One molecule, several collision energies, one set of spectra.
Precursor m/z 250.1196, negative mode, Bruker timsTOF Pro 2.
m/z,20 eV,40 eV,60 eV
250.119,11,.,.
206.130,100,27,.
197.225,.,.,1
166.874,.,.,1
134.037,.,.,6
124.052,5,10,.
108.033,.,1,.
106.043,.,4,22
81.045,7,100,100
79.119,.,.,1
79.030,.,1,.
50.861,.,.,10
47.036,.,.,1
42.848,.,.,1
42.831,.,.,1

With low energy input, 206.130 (C11H16N3O-) is the prominent product ion; with high energy input, 81.045 (C4H5N2-) is.
adduct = [M-H]-
fragments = 206.130 C11H16N3O-, 81.045 C4H5N2-
formula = C12H17N3O3
smiles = Cc1c[nH]nc1C(=O)N1CCCCC1CC(=O)O
